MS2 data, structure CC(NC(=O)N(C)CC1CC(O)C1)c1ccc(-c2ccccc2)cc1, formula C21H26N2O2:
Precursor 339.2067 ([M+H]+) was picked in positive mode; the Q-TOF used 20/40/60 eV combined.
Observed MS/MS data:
above 30% of base peak: [116.1074 [C6H14NO+], 165.0705 [C13H9+], 166.0782 [C13H10+], 181.1019 [C14H13+]]
5-30%: [98.0970 [C6H12N+], 141.1025 [C7H13N2O+], 159.1132 [C7H15N2O2+], 178.0783 [C14H10+], 179.0862 [C14H11+], 339.2075 [C21H27N2O2+]]
below 5%: [103.0547 [C8H7+], 141.0704, 142.0851 [C7H12NO2+], 153.0703 [C12H9+]]
